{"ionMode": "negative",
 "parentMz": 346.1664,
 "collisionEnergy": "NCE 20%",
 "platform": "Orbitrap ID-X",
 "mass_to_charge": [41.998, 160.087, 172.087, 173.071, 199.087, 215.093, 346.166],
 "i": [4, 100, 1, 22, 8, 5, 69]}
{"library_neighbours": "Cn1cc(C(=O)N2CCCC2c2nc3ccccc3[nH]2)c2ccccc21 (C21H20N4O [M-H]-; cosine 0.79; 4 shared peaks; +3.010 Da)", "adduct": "[M-H]-", "neutral_mass": "347.1746", "candidate_formulas": "C12H25N7O3S (-0.8 ppm), C9H23F2N7O5 (+2.3 ppm), C20H21N5O (-2.7 ppm), C13H26N5O4P (+4.1 ppm); 21 CHNOPSFCl formulas within 5 ppm", "formula": "C20H21N5O", "precursor_ion": "C20H20N5O-", "rdbe": "13", "smiles": "Cc1cc2ncc(CCCNC(=O)Cn3ccc4ccccc43)cn2n1"}
